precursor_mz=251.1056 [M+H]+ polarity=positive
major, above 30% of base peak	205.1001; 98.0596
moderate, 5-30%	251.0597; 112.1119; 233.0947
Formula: C9H18N2O4S
Fragments: 205.1001 C8H17N2O2S+; 112.1119 C7H14N+; 98.0596 C5H8NO+
Instrument: Orbitrap ID-X
Collision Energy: NCE 20%
